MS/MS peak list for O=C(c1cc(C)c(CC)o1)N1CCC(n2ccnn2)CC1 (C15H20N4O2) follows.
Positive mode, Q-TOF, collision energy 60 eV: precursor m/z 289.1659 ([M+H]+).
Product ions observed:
strong (>30%): 137.060 [C8H9O2+] 81.070 [C6H9+] 79.054 [C6H7+]
medium (5-30%): 77.039 [C6H5+] 94.041 [C4H4N3+] 122.037 66.047 [C5H6+]
weak (<5%): 65.039 [C5H5+]
